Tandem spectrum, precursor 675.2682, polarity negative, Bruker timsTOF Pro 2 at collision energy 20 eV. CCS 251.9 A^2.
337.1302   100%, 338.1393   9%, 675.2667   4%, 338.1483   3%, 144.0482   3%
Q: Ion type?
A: [2M-H]-
Q: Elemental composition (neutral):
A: C18H18N4O3
Q: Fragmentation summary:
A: 337.1302 C18H17N4O3-
Q: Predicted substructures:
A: amide, benzene ring, pyridine, pyrazole
Q: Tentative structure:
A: Cn1nccc1C1OCCC1NC(=O)c1cc(O)nc2ccccc12
